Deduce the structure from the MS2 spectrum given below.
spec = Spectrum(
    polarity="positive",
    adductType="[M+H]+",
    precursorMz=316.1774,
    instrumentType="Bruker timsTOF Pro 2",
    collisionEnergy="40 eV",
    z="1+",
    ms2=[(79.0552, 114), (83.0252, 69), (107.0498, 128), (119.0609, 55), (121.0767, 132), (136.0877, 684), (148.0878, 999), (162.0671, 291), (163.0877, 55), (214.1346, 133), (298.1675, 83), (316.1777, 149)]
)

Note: [M+H]+ assumed; M = 316.1774 - 1.0073 = 315.1701 Da.
Of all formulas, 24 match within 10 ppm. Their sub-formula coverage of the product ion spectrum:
C13H22FN5O3 -1.7 ppm, 85%
C16H21N5O2 +1.9 ppm, 97%
C14H26N3O3P -3.3 ppm, 79%
C11H22ClN9 +4.6 ppm, 90%
The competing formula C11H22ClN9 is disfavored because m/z 214.1346, explained by C16H21N5O2 as C13H16N3+, is not a subformula ion of it.
Taking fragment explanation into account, C16H21N5O2 ranks highest (+1.9 ppm; RDBE 9).
Reading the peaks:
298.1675 C16H20N5O+, loss of water (H2O)
214.1346 C13H16N3+, loss of C3H6N2O2
162.0671 C8H8N3O+, loss of C8H14N2O
148.0878 C8H10N3+, loss of C8H12N2O2
136.0877 C7H10N3+, loss of C9H12N2O2
121.0767 C7H9N2+, loss of C9H13N3O2
79.0552 C6H7+, loss of C10H15N5O2
Putative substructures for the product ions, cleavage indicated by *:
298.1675 *C1CC(c2nc(C)no2)CC1CNc1ncnc2c1CCC2
214.1346 *C1CC(*)C(CNc2ncnc3c2CCC3)C1
148.0878 *CNc1ncnc2c1CCC2
136.0877 *Nc1ncnc2c1CCC2
Identified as Cc1noc(C2CC(O)C(CNc3ncnc4c3CCC4)C2)n1 (molecular formula C16H21N5O2).
